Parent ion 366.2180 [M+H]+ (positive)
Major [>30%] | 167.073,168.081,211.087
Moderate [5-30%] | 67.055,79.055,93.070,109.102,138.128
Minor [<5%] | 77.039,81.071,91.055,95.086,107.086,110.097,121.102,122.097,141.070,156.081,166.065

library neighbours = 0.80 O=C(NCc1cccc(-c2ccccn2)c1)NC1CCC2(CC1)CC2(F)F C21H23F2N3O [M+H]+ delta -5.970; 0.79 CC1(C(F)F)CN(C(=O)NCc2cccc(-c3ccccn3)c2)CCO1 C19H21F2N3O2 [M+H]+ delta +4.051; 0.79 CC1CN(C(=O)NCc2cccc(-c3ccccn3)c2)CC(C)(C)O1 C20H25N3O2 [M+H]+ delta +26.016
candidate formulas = C22H27N3O2 (+1.1 ppm), C20H32NO3P (-3.4 ppm), C12H28FN9OS (-3.9 ppm), C19H31N3O2S (-8.1 ppm), C27H27N (-9.9 ppm); 34 CHNOPSFCl formulas within 10 ppm
formula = C22H27N3O2
precursor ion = C22H28N3O2+
diagnostic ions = 91.055 = benzyl/tropylium
smiles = O=C(NCc1cccc(-c2ccccn2)c1)N1CCC2(O)CCCCC2C1
instrument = Bruker timsTOF Pro 2
collision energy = 60 eV
ccs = 183.8
